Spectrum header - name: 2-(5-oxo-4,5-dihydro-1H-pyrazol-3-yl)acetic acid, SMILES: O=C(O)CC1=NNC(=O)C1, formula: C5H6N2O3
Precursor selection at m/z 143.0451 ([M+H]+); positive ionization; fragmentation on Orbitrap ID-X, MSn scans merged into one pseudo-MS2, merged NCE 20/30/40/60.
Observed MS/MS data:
55.0178	5
67.0177	27
97.0396	100
115.0503	36
143.0453	10
